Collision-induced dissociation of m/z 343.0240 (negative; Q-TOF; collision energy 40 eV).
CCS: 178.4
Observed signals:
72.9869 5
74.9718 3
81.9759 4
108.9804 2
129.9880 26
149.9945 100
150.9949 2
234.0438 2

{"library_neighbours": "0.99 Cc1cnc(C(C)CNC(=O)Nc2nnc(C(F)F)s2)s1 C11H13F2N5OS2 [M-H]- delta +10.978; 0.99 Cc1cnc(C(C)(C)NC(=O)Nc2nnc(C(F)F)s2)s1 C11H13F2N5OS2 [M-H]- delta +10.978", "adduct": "[M-H]-", "neutral_mass": "344.0310", "formula": "C13H11ClF2N4OS", "smiles": "O=C(Nc1nnc(C(F)F)s1)NC1CCc2cc(Cl)ccc21"}
